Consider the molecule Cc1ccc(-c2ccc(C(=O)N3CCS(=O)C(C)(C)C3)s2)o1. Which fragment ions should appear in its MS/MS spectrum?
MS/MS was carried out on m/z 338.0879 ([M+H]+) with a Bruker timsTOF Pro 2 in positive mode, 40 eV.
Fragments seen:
**Large** 191.0169 [C10H7O2S+] 163.0216 [C9H7OS+]
**Medium** 193.0139 135.0265 [C8H7S+] 119.0495
**Small** 165.0180
CCS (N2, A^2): 176.7
